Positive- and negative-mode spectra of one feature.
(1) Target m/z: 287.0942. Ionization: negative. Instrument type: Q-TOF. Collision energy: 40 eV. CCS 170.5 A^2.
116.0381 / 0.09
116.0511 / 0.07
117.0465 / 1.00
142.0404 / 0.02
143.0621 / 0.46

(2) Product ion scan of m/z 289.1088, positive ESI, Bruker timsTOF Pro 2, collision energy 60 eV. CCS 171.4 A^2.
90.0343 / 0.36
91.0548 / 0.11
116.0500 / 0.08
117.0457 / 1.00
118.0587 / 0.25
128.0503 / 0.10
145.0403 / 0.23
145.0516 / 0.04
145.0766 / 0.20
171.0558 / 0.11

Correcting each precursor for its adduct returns 288.1015 from 287.0942 as [M-H]-; 288.1015 from 289.1088 as [M+H]+.
- Formula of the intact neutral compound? C17H12N4O
- Assign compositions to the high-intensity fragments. from the [M+H]+ precursor, 171.0558 C10H7N2O+, 145.0766 C9H9N2+, 145.0403 C8H5N2O+, 128.0503 C9H6N+, 117.0457 C7H5N2+
- Structure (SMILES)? O=C(Nc1cnc2ccccc2c1)c1ccc2[nH]cnc2c1
